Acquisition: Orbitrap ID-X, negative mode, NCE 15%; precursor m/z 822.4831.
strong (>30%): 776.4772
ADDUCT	[M+HCOO]-
NEUTRAL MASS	777.4861
FORMULA	C36H63N11O8
PRECURSOR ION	C37H64N11O10-
NAME	2-furoyl-LIGRLO-amide
SMILES	CCC(C)C(NC(=O)C(CC(C)C)NC(=O)c1ccco1)C(=O)NCC(=O)NC(CCCN=C(N)N)C(=O)NC(CC(C)C)C(=O)NC(CCCN)C(N)=O
